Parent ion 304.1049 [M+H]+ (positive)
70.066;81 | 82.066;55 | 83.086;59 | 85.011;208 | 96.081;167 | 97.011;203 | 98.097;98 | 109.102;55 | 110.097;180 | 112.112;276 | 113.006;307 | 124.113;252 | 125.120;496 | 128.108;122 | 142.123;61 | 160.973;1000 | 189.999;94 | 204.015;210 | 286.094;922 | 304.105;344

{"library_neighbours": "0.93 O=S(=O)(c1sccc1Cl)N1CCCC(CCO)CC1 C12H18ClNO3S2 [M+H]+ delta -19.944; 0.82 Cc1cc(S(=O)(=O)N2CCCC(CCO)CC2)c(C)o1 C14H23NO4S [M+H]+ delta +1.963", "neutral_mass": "303.0963", "candidate_formulas": "C12H21Cl2F2NO (+2.6 ppm), C11H15F2N5OS (+3.6 ppm), C13H21NO3S2 (+4.4 ppm), C10H19F2NO5S (+8.0 ppm), C10H23ClFN3S2 (-9.8 ppm); 45 CHNOPSFCl formulas within 10 ppm", "formula": "C13H21NO3S2", "fragments": "286.094 C13H20NO2S2+, 160.973 C5H5O2S2+, 125.120 C8H15N+, 124.113 C8H14N+, 112.112 C7H14N+", "smiles": "Cc1ccsc1S(=O)(=O)N1CCCC(CCO)CC1", "instrument": "Bruker timsTOF Pro 2", "collision_energy": "20/40/60 eV combined"}
